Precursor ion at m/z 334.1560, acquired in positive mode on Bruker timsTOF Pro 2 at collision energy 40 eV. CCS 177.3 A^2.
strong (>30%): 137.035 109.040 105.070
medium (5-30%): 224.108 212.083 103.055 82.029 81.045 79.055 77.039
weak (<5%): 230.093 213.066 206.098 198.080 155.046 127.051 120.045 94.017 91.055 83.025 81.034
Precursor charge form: [M+H]+
Possible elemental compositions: C20H19N3O2 (+3.0 ppm), C17H23ClF3N (+4.8 ppm), C12H26F3N3S2 (-9.9 ppm); 47 CHNOPSFCl formulas within 10 ppm
Which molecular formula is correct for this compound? C20H19N3O2
Precursor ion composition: C20H20N3O2+
Fragment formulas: 137.035 C6H5N2O2+; 109.040 C5H5N2O+; 105.070 C8H9+; 103.055 C8H7+; 79.055 C6H7+
Informative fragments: 77.039 = phenyl
Can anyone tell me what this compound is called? 6-methoxy-N-phenyl-N-(2-phenylethyl)pyridazine-3-carboxamide
What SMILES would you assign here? COc1ccc(C(=O)N(CCc2ccccc2)c2ccccc2)nn1
